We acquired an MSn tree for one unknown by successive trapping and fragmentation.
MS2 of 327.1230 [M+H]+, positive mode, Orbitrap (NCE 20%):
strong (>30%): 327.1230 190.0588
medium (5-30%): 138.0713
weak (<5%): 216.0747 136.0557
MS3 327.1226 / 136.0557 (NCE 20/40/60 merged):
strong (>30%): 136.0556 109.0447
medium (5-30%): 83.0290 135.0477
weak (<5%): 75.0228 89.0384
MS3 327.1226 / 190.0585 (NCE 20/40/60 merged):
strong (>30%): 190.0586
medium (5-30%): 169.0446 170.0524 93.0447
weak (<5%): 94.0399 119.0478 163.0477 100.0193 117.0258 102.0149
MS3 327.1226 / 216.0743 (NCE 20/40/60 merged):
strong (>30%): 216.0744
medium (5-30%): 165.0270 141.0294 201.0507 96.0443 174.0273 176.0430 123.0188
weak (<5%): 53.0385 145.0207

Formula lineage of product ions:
C15H15F4N4+, minus C7H8F3N3 gives C8H7FN+
C15H15F4N4+, minus C8H8FN gives C7H7F3N3+
C15H15F4N4+, minus C6H6FN gives C9H9F3N3+
Formula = C15H14F4N4
Name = 2-[4-(4-fluorophenyl)piperazin-1-yl]-4-(trifluoromethyl)pyrimidine
Smiles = Fc1ccc(N2CCN(c3nccc(C(F)(F)F)n3)CC2)cc1
